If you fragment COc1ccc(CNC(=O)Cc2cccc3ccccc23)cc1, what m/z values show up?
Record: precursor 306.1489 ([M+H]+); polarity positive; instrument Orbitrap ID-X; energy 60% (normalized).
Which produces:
strong (>30%): 121.0644
medium (5-30%): 91.0538 141.0695
weak (<5%): 95.0487 153.0695
